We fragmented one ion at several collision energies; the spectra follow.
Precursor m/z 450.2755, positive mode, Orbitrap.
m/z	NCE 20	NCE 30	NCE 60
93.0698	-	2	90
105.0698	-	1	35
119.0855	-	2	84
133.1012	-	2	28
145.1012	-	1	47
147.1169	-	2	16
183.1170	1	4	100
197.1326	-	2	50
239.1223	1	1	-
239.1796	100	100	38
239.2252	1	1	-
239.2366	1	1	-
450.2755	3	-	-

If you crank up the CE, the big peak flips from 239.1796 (C18H23+) to 183.1170 (C14H15+).
Adduct: [M+H]+
Formula: C27H35N3O3
Smiles: Cc1ccc(C23CC4CC(CC(C(=O)N5CCC6(CC5)NC(=O)N(C)C6=O)(C4)C2)C3)cc1C
